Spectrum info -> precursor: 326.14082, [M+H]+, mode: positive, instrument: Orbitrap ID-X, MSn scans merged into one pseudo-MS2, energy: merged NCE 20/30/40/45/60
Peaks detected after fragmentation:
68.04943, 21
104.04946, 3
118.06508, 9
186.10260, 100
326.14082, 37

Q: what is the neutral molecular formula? C17H16FN5O
Please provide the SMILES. Cn1c(CCNC(=O)c2ccc(F)cn2)nnc1-c1ccccc1
